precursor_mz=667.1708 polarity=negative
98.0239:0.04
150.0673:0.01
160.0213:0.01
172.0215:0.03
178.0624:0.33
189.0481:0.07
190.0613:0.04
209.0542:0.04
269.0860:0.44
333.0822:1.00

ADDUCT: [2M-H]-
FORMULA: C12H13F3N4O4
FRAGMENTS: 269.0860 C11H11F2N4O2-; 189.0481 C7H7F2N2O2-; 178.0624 C8H8N3O2-; 98.0239 C4H4NO2-
SMILES: O=C(O)Cn1ccc(NC(=O)C2CC(=O)N(CC(F)(F)F)C2)n1
NAME: 2-{3-[5-oxo-1-(2,2,2-trifluoroethyl)pyrrolidine-3-amido]-1H-pyrazol-1-yl}acetic acid
INSTRUMENT: Bruker timsTOF Pro 2
COLLISION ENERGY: stepped 20/40/60 eV
CCS: 240.0
